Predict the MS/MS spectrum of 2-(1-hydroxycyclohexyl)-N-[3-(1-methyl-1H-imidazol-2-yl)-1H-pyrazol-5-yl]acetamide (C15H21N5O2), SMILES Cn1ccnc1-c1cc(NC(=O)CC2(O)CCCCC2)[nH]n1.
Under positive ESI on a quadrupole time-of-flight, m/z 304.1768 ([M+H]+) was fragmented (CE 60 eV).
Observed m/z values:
# LARGE
107.0613 / 119.0613 / 134.0718 [C7H8N3+] / 190.0730 [C8H8N5O+]
# MEDIUM
81.0453 [C4H5N2+] / 93.0454 / 95.0609 / 95.0864 [C7H11+] / 96.0689 / 106.0532 / 108.0586 [C7H8O+] / 162.0677 [C8H8N3O+] / 164.0940 [C7H10N5+] / 188.0935 [C9H10N5+]
# SMALL
81.0709 [C6H9+] / 163.0859
Collision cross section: 178.1
